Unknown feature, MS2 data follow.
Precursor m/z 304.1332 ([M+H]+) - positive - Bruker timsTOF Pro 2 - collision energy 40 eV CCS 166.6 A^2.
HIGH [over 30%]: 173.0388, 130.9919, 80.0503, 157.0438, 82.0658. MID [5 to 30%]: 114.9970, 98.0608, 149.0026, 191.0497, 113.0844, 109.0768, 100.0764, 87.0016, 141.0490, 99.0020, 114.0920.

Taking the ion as [M+H]+, the neutral mass is 304.1332 - 1.0073 = 303.1259 Da.
38 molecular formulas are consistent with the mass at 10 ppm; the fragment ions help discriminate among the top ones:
C11H19FN5O2P -0.4 ppm, 85%
C12H18F5NO2 +0.5 ppm, 69%
C12H21N3O4S +2.1 ppm, 100%
C11H23ClFNO5 +3.4 ppm, 57%
C10H23FNO6P +4.0 ppm, 70%
Final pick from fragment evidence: C12H21N3O4S, at +2.1 ppm, RDBE 4.
How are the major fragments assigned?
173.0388 C6H9N2O2S+, loss of C6H13NO2
157.0438 C6H9N2OS+, loss of C6H13NO3
130.9919 C3H3N2O2S+, loss of C9H19NO2
82.0658 C5H8N+, loss of C7H14N2O4S
80.0503 C5H6N+, loss of C7H16N2O4S
Annotation: COC1CC(CO)N(S(=O)(=O)c2cn(C(C)C)cn2)C1, C12H21N3O4S
